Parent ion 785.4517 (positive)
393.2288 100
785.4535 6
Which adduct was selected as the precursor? [2M+H]+. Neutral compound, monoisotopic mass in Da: 392.2212. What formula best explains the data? C23H28N4O2. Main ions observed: 393.2288 C23H29N4O2+. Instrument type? Bruker timsTOF Pro 2. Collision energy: 20 eV. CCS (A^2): 281.0.
